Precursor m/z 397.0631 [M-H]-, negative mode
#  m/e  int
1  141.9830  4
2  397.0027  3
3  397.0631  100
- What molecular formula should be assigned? C17H19ClN2O5S
- Enter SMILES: COCC(C)Oc1ccc(Cl)cc1S(=O)(=O)NC(=O)c1ccnc(C)c1
- Which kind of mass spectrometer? Orbitrap ID-X
- Collision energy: 20% (normalized)
